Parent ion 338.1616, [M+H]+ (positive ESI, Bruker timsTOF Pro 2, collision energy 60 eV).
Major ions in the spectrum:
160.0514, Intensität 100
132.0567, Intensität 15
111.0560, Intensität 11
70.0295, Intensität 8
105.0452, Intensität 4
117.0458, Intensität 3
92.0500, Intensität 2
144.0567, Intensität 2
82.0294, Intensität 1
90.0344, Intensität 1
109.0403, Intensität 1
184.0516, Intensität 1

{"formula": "C18H19N5O2", "smiles": "c1cccc2c1nc(NC(=O)c1cc(OC)ncn1)n2C1CCCC1"}
